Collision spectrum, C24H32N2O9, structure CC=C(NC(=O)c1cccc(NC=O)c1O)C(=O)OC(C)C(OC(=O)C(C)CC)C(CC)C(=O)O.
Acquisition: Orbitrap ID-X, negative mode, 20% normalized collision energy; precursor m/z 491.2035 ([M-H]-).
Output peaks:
101.0608 293
161.0360 33
191.0823 31
219.0769 237
245.0558 999
263.0663 528
345.1436 165
389.1337 25
491.2018 38
